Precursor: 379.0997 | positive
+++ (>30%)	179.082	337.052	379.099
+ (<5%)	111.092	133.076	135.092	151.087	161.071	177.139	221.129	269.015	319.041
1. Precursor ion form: [M+H]+
2. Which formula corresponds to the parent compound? C17H19ClN4O2S
3. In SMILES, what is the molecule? c1(-c2ccsc2Cl)noc(C2CCCOC2c2ccnn2C(C)C)n1
4. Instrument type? Bruker timsTOF Pro 2
5. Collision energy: 20 eV
6. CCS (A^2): 184.8
